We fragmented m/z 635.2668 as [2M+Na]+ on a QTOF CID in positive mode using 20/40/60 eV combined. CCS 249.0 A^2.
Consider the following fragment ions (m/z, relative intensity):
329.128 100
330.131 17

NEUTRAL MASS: 306.1380
FORMULA: C16H19FN2O3
